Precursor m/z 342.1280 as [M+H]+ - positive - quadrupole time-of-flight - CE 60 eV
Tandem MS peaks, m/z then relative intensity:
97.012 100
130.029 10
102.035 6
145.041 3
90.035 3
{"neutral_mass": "341.1198", "precursor_ion": "C18H20N3O2S+", "formula": "C18H19N3O2S", "rdbe": "11", "groups": "amide, benzene ring, thiophene", "smiles": "CCCCn1nc(C(=O)NCc2cccs2)c2ccccc2c1=O"}
